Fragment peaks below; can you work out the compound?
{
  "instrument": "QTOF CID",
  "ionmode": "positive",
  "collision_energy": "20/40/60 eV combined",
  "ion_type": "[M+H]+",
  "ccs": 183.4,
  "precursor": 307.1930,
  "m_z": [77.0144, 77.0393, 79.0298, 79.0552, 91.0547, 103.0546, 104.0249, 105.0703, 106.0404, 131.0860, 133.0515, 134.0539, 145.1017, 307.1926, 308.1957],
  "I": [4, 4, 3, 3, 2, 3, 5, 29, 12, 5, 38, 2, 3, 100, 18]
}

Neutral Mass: 306.1844
Precursor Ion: C19H23N4+
Fragments: 133.0515 C6H5N4+; 131.0860 C10H11+; 106.0404 C5H4N3+; 105.0703 C8H9+; 104.0249 C5H2N3+
Diagnostic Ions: 91.0547 = benzyl/tropylium; 77.0393 = phenyl
Formula: C19H22N4
Rdbe: 11
Groups: aniline nitrogen; nitrile; benzene ring; piperidine
Smiles: c1nc(N2CCC(CCc3ccc(C)cc3)CC2)cnc1C#N
